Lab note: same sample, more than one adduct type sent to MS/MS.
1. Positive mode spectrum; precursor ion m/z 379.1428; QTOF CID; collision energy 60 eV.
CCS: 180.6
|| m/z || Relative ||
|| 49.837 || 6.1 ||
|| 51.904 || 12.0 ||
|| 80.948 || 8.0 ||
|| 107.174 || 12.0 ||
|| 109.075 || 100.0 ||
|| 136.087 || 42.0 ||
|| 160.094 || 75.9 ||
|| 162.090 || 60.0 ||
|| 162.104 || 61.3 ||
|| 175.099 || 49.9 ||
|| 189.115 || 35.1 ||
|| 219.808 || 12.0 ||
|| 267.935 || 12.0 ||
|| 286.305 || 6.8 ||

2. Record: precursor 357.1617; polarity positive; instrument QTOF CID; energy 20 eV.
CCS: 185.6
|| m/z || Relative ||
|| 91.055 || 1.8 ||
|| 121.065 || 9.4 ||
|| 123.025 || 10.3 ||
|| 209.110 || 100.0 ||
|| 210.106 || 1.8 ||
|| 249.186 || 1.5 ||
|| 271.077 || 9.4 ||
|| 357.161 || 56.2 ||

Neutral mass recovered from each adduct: 356.1536 from 379.1428 as [M+Na]+; 356.1544 from 357.1617 as [M+H]+.
{"formula": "C20H21FN2O3", "fragments": "from the [M+H]+ precursor, 209.110 C11H14FN2O+; 123.025 C7H4FO+; 121.065 C8H9O+", "smiles": "COc1cccc(CC(=O)N2CCN(C(=O)c3cccc(F)c3)CC2)c1"}
